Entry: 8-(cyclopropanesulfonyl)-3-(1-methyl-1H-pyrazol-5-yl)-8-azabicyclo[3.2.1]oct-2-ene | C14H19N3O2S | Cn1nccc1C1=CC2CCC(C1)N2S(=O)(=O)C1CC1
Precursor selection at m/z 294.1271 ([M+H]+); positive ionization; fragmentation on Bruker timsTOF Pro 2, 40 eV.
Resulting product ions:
174.103   999 C10H12N3+,
160.088   355 C9H10N3+,
162.115   355 C10H14N2+,
147.092   280 C9H11N2+,
173.107   204 C11H13N2+,
294.128   188 C14H20N3O2S+,
134.086   160,
161.108   153 C10H13N2+,
133.078   83 C8H9N2+,
146.087   81,
189.126   71,
188.119   67 C11H14N3+
Collision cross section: 166.4
